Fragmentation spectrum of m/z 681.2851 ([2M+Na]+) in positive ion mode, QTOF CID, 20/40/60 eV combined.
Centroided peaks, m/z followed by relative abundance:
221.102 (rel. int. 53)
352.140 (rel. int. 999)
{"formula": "C16H19N5O3"}
